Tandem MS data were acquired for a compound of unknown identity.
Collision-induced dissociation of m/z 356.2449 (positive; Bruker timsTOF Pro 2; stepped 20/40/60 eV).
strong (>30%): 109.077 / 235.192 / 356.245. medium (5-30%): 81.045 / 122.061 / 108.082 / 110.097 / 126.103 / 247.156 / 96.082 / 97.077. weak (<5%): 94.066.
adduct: [M+H]+
formula: C20H29N5O
smiles: CCn1ccnc1CN(Cc1nc(C)ccc1O)C1CC12CCNCC2
